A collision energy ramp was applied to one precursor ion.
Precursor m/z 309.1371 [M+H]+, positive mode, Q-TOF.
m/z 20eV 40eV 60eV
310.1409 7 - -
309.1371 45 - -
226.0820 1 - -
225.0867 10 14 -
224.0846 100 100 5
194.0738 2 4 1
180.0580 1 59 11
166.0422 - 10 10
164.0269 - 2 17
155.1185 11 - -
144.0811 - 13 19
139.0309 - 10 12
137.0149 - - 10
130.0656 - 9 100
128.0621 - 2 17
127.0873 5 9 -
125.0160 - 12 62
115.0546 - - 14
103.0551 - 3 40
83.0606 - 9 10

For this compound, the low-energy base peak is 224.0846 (C12H15ClNO+) and the high-energy base peak is 130.0656 (C9H8N+).
{"fragments": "224.0846 C12H15ClNO+; 180.0580 C10H11ClN+; 164.0269 C9H7ClN+; 155.1185 C8H15N2O+; 144.0811 C10H10N+; 139.0309 C8H8Cl+; 137.0149 C8H6Cl+; 130.0656 C9H8N+", "formula": "C16H21ClN2O2", "name": "2-[2-(2-chlorophenyl)morpholin-4-yl]-N-cyclopropylpropanamide", "smiles": "CC(C(=O)NC1CC1)N1CCOC(c2ccccc2Cl)C1"}
